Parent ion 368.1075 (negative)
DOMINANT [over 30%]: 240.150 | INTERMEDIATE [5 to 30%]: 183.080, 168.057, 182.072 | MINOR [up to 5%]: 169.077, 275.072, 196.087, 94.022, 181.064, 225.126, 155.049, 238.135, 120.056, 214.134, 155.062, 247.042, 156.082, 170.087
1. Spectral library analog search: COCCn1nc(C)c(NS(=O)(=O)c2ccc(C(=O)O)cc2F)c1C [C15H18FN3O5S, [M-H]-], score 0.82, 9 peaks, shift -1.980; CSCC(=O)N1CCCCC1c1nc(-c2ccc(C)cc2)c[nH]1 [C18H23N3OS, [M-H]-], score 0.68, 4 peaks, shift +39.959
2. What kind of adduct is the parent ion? [M-H]-
3. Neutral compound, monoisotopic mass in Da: 369.1159
4. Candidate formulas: C13H18F3N3O6 (0.0 ppm), C16H20FN3O4S (-2.9 ppm), C10H22F3N3O6S (-9.1 ppm); 104 CHNOPSFCl formulas within 10 ppm
5. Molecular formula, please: C16H20FN3O4S
6. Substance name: 4-{[5-ethyl-1-(2-methylpropyl)-1H-pyrazol-4-yl]sulfamoyl}-3-fluorobenzoic acid
7. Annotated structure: CCc1c(NS(=O)(=O)c2ccc(C(=O)O)cc2F)cnn1CC(C)C
8. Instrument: Bruker timsTOF Pro 2
9. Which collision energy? 40 eV
10. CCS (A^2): 193.2
